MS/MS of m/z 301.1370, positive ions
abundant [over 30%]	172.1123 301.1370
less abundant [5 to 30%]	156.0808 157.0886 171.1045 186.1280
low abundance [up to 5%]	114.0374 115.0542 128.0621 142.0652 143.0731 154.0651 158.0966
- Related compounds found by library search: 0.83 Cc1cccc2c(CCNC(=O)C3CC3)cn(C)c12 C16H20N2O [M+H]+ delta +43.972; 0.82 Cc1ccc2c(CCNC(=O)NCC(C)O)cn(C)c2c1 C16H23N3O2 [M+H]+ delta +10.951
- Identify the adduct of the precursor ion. [M+H]+
- Formula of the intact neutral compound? C17H20N2OS
- Formula, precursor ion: C17H21N2OS+
- MS2 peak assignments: 172.1123 C12H14N+, 171.1045 C12H13N+, 157.0886 C11H11N+, 156.0808 C11H10N+
- Which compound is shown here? 6-ETHYL-2-METHYL-4-(THIOMORPHOLINE-4-CARBONYL)QUINOLINE
- Annotated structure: CCc1ccc2nc(C)cc(C(=O)N3CCSCC3)c2c1
- Which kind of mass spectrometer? Orbitrap ID-X, MSn scans merged into one pseudo-MS2
- CE: NCE 20/40/45/60 merged
